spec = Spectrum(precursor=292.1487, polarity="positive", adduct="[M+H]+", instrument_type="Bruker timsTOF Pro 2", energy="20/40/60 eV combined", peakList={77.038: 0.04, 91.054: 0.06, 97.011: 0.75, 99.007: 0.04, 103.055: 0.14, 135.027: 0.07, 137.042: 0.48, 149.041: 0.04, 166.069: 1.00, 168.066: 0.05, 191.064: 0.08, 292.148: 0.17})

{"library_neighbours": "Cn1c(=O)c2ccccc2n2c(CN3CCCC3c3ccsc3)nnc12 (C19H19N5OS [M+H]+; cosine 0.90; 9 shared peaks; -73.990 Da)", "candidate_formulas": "C12H22FN3O2S (-0.9 ppm), C15H21N3OS (+3.1 ppm), C12H19F2N3O3 (+6.8 ppm); 21 CHNOPSFCl formulas within 10 ppm", "formula": "C15H21N3OS", "precursor_ion": "C15H22N3OS+", "groups": "tertiary amine, pyrrolidine, thiophene", "name": "5-tert-butyl-3-{[2-(thiophen-3-yl)pyrrolidin-1-yl]methyl}-1,2,4-oxadiazole", "smiles": "CC(C)(C)c1nc(CN2CCCC2c2ccsc2)no1"}
